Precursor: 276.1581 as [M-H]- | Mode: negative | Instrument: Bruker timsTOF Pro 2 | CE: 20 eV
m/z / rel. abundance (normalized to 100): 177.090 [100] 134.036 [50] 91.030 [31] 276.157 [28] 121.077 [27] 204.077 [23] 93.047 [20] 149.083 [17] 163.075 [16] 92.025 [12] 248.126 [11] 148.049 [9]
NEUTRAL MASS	277.1651
PRECURSOR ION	C12H18N7O-
FRAGMENTS	204.077 C8H8N6O-; 177.090 C7H9N6-; 121.077 C7H9N2-
FORMULA	C12H19N7O
RDBE	7
GROUPS	amide
SMILES	CCN(CC(=O)NC(C)(C)C)c1ccc2nnnn2n1
NAME	N-tert-butyl-2-[ethyl({[1,2,3,4]tetrazolo[1,5-b]pyridazin-6-yl})amino]acetamide
